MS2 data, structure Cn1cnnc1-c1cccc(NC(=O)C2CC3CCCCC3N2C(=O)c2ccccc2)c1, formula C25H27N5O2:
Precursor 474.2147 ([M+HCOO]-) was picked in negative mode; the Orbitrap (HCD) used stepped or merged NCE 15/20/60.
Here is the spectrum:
44.9977, 3; 55.0297, 3; 117.0454, 2; 120.0450, 4 C7H6NO-; 144.0450, 2 C9H6NO-; 146.0606, 3 C9H8NO-; 158.0593, 6 C8H6N4-; 171.0672, 5 C9H7N4-; 173.0826, 73 C9H9N4-; 199.0620, 6 C10H7N4O-; 277.1090, 3 C16H13N4O-; 307.1561, 3 C18H19N4O-; 428.2092, 100 C25H26N5O2-
